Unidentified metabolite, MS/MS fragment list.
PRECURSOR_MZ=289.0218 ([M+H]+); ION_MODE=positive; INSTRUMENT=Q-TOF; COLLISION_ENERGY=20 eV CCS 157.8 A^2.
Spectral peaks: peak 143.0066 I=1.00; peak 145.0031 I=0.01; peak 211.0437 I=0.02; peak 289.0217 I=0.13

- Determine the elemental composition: C11H10ClFN2O2S
- What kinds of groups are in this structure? sulfone; benzene ring; imidazole; aryl fluoride; aryl chloride
- Can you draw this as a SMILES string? CS(=O)(=O)c1nccn1Cc1cc(Cl)ccc1F
- Identify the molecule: 1-[(5-chloro-2-fluorophenyl)methyl]-2-methanesulfonyl-1H-imidazole
